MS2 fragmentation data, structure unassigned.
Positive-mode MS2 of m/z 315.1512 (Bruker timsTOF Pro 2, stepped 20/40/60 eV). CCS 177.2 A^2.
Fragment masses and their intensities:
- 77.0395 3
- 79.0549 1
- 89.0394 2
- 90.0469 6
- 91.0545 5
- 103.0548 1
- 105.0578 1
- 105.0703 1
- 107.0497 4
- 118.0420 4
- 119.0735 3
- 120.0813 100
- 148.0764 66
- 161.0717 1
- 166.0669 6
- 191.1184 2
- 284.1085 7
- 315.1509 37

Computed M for [M+H]+: 315.1512 - 1.0073 = 314.1439
Of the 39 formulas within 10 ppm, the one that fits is C18H19FN2O2 (+2.8 ppm, RDBE 10).
Assigned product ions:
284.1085 C17H15FNO2+, loss of methylamine (CH5N)
166.0669 C9H9FNO+, loss of C9H11NO
120.0813 C8H10N+, loss of C10H10FNO2
91.0545 C7H7+, loss of C11H13FN2O2; benzyl/tropylium
90.0469 C7H6+, loss of C11H14FN2O2
Substructure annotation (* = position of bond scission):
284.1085 *C(=O)c1ccc(CN2CCOc3cccc(F)c3C2)cc1
166.0669 *N1CCOc2cccc(F)c2C1
91.0545 *Cc1ccc(*)cc1
90.0469 *Cc1ccc(*)cc1
Everything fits CNC(=O)c1ccc(CN2CCOc3cccc(F)c3C2)cc1, a C18H19FN2O2 molecule.
